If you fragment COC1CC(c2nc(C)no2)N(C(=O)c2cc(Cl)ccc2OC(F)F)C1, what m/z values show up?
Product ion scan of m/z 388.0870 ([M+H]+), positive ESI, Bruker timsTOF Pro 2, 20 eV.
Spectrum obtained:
#1 204.9871: 813
#2 214.0995: 353
#3 258.0331: 66
#4 304.0557: 269
#5 368.0817: 999
#6 388.0881: 239
CCS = 178.8
